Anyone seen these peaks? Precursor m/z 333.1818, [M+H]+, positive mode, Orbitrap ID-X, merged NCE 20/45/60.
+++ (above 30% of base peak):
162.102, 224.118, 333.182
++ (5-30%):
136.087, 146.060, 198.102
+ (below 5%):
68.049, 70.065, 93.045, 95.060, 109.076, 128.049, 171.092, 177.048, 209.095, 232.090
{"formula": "C19H20N6", "groups": "aniline nitrogen, benzene ring, piperazine, pyrimidine", "smiles": "n1c(N2CCN(c3cc(-c4ccccc4)ncn3)CC2)ccnc1C"}
